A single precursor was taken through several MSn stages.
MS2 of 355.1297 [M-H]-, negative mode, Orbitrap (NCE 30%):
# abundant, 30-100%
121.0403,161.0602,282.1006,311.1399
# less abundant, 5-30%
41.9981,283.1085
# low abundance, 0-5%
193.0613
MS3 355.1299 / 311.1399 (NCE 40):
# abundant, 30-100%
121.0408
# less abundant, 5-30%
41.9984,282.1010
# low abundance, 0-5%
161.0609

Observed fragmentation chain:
C19H19N2O5-, minus CO2 gives C18H19N2O3-
Write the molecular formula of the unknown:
C19H20N2O5
Molecular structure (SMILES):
CCOc1cc2c(cc1CNC(=O)c1cccc(C(=O)O)n1)OC(C)C2
